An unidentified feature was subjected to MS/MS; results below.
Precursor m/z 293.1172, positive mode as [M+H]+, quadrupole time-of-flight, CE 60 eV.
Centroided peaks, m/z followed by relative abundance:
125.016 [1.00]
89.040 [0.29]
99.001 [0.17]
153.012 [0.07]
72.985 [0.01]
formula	C14H17ClN4O
smiles	Cc1c(Cl)cccc1C(=O)Nc1nc(C(C)C)nn1C
